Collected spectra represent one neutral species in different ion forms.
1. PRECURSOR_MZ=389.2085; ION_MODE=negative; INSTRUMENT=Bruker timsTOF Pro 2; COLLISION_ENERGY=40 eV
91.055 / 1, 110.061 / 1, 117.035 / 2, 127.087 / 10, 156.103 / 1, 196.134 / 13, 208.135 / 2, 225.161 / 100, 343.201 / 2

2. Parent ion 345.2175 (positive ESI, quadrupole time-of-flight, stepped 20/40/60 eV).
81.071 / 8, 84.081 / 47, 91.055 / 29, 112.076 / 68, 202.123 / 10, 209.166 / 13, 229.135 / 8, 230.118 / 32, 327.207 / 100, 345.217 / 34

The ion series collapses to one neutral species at 344.2103 from 389.2085 as [M+HCOO]-, 344.2102 from 345.2175 as [M+H]+.
Formula	C20H28N2O3
Fragments	from the [M+H]+ precursor, 327.207 C20H27N2O2+, 230.118 C14H16NO2+, 112.076 C6H10NO+, 91.055 C7H7+, 84.081 C5H10N+
Smiles	O=C(NCC1CCCC1O)C1CCCN(C(=O)Cc2ccccc2)C1
